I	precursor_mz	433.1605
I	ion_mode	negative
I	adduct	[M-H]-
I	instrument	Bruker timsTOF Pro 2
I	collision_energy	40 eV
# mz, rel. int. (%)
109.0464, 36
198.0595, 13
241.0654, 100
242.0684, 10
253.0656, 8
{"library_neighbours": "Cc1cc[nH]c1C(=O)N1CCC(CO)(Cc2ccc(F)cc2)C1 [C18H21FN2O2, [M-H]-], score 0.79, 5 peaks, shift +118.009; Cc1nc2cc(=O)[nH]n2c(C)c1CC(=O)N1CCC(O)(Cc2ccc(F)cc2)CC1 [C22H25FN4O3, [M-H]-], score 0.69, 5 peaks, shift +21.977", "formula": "C22H27FN2O4S", "precursor_ion": "C22H26FN2O4S-", "smiles": "CC(C)NS(=O)(=O)c1cccc(C(=O)N2CCC(O)(Cc3ccccc3F)CC2)c1"}
